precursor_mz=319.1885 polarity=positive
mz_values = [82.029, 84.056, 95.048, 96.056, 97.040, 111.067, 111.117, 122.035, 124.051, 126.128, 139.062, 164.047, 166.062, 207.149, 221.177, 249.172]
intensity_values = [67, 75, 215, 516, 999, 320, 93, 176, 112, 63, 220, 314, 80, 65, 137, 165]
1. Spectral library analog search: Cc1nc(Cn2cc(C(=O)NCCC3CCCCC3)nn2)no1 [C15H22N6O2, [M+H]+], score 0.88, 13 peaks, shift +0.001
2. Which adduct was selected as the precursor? [M+H]+
3. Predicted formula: C15H22N6O2
4. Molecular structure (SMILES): N(CC1(C)CCCCC1)C(=O)c1cn(Cc2noc(C)n2)nn1
5. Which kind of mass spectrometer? Bruker timsTOF Pro 2
6. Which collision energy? 40 eV
7. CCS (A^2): 184.0
